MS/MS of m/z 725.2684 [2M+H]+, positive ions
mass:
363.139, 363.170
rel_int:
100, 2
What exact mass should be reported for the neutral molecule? 362.1303. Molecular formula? C16H16F2N6O2. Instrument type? Bruker timsTOF Pro 2. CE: 20 eV. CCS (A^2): 242.3.
